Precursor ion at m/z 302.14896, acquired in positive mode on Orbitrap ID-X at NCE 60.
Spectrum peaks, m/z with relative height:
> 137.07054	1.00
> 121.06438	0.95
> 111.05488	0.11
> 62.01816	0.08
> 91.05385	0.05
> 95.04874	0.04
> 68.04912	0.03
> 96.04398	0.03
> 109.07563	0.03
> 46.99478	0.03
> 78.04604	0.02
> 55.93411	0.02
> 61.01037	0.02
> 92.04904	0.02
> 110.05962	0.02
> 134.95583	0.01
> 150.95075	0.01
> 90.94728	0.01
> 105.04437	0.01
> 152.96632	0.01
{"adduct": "[M+H]+", "formula": "C16H19N3O3", "fragments": "137.07054 C7H9N2O+, 121.06438 C8H9O+, 111.05488 C5H7N2O+", "diagnostic_ions": "121.06438 = methoxybenzyl; 91.05385 = benzyl/tropylium", "smiles": "COc1ccc(CNC(=O)C(C)n2nc(C)ccc2=O)cc1"}
